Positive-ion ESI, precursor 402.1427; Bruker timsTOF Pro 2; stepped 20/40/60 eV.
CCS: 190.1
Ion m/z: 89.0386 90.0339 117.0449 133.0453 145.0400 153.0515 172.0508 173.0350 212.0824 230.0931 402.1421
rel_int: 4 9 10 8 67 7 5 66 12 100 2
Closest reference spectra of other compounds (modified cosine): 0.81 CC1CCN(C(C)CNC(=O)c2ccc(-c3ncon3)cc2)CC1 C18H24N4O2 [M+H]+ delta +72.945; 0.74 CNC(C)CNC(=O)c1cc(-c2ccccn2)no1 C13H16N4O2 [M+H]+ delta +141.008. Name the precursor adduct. [M+H]+. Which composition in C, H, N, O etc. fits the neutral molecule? C21H18F3N3O2. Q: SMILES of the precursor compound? CC(c1cccc(C(F)(F)F)c1)N(C(=O)c1n[nH]c2ccccc2c1=O)C1CC1. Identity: N-cyclopropyl-4-oxo-N-{1-[3-(trifluoromethyl)phenyl]ethyl}-1,4-dihydrocinnoline-3-carboxamide.
